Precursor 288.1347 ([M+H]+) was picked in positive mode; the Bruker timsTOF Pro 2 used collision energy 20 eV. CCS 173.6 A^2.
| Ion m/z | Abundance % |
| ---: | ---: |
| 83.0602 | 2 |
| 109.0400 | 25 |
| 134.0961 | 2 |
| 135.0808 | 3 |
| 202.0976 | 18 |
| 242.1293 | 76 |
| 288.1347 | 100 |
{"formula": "C15H17N3O3", "smiles": "CC(C)(C(=O)O)c1ccc(NC(=O)c2cnn(C)c2)cc1"}
